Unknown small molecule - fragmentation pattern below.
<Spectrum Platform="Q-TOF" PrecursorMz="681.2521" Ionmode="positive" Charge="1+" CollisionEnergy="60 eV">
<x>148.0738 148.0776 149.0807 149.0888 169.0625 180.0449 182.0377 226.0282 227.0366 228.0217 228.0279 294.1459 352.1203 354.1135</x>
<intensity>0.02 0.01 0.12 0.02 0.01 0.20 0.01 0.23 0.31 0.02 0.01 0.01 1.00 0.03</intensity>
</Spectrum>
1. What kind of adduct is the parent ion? [2M+Na]+
2. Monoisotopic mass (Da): 329.1310
3. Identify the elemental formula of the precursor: C32H38N10NaO2S2+
4. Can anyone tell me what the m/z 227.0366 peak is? C9H8N4NaS+
5. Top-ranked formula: C16H19N5OS
6. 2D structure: CC(C)N1CCC(Sc2nnc3n(C)c4ccccc4n23)C1=O
